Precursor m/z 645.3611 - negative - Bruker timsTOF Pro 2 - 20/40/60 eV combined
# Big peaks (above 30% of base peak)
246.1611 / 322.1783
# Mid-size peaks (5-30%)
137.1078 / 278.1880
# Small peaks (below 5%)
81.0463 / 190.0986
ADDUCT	[2M-H]-
NEUTRAL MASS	323.1845
FORMULA	C16H25N3O4
GROUPS	carboxylic acid; amide; methoxy; pyrrolidine; pyrazole
SMILES	COC1CC(CC(=O)O)N(C(=O)c2cnn(CC(C)C)c2C)C1
